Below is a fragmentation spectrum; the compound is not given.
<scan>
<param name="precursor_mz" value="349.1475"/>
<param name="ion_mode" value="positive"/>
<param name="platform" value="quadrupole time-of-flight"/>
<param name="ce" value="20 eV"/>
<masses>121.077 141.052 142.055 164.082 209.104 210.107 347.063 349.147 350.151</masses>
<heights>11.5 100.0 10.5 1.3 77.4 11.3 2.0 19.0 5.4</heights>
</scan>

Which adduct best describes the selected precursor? [M+H]+
Formula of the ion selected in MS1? C17H19F2N4O2+
Write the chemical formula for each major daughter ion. 209.104 C9H13N4O2+, 141.052 C8H7F2+
Formula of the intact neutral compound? C17H18F2N4O2
RDBE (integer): 10
Detected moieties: amide, benzene ring, pyrazole, aryl fluoride
Structure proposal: CC(NC(=O)C(=O)NC1CCc2[nH]ncc2C1)c1ccc(F)c(F)c1
